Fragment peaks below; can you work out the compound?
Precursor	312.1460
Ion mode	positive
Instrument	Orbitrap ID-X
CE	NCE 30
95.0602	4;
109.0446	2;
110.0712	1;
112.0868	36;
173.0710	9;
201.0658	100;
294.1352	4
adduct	[M+H]+
neutral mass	311.1382
precursor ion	C16H18N5O2+
fragments	294.1352 C16H16N5O+; 201.0658 C11H9N2O2+; 173.0710 C10H9N2O+; 112.0868 C5H10N3+; 95.0602 C5H7N2+
neutral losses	H2O (water) to 294.1352
formula	C16H17N5O2
rdbe	11
groups	amide, benzene ring, pyrazole, pyrimidine
smiles	c1(CCC(=O)Nc2c(C)n[nH]c2C)nc(=O)c2ccccc2[nH]1
